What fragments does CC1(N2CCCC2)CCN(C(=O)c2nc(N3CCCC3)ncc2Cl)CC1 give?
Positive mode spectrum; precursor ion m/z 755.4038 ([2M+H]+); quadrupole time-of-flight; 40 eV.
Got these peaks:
307.133:14[C15H20ClN4O+] 378.206:100[C19H29ClN5O+]
Collision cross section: 268.6
